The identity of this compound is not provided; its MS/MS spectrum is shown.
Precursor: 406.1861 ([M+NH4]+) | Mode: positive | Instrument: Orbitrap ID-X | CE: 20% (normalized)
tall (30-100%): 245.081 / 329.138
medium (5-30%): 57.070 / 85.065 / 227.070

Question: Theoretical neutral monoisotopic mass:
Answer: 388.1522
Question: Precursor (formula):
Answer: C21H28NO7+
Question: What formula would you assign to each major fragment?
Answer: 329.138 C19H21O5+; 245.081 C14H13O4+; 227.070 C14H11O3+; 85.065 C5H9O+; 57.070 C4H9+
Question: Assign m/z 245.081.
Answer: C14H13O4+
Question: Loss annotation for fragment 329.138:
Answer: C2H7NO2
Question: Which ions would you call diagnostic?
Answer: 57.070 = butyl cation
Question: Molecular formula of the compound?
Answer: C21H24O7
Question: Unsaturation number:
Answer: 10
Question: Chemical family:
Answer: Coumarins and derivatives / Pyranocoumarins
Question: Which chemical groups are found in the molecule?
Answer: ester, benzene ring
Question: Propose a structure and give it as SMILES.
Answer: CCC(C)C(=O)OC1C(OC(C)=O)c2c(ccc3ccc(=O)oc23)OC1(C)C
Question: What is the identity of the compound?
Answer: Visnadine
Question: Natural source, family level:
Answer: Apiaceae
